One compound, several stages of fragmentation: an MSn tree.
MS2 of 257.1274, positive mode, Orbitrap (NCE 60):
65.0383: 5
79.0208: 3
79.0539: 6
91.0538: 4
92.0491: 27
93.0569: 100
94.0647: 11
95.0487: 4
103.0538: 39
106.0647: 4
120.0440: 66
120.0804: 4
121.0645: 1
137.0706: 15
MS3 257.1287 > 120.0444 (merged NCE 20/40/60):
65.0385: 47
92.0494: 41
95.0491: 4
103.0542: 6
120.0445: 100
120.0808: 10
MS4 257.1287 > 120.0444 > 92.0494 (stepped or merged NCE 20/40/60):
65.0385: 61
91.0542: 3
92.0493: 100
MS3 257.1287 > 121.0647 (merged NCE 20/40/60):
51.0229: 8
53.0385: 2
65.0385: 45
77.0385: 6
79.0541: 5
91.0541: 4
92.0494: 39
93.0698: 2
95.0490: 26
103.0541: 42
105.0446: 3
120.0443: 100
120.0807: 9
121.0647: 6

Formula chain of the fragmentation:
C15H17N2O2+ -(C8H11NO)-> C7H6NO+ -(CO)-> C6H6N+
C15H17N2O2+ -(C7H8N2O)-> C8H9O+
Adduct	[M+H]+
Formula	C15H16N2O2
Smiles	C(C(=O)NC(CO)c1ccccc1)c1cccnc1
